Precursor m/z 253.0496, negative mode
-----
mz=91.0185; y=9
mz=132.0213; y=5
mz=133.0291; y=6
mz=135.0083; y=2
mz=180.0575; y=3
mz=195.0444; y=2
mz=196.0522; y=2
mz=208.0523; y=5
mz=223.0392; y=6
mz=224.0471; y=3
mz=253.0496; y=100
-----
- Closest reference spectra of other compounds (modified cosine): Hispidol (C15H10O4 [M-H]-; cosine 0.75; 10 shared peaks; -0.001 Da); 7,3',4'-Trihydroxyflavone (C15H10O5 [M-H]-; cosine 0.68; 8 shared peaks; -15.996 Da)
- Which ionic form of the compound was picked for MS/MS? [M-H]-
- Candidate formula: C15H10O4
- Natural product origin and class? Shikimates and Phenylpropanoids; Isoflavonoids; Isoflavones
- What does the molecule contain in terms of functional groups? phenol; benzene ring
- Any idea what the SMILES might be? O=c1c(-c2ccc(O)cc2)coc2cc(O)ccc12
- What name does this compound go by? daidzein
- Common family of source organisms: Fabaceae
- Which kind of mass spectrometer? Orbitrap ID-X
- Collision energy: stepped or merged NCE 20/60
